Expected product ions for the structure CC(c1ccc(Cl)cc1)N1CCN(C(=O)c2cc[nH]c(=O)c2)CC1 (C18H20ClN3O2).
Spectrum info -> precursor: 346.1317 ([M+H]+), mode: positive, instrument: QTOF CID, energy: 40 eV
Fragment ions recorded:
over 30%: [103.0551, 139.0314]
5 to 30%: [122.0239, 165.0664, 208.1087]
up to 5%: [94.0295, 209.1073]
CCS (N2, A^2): 189.6
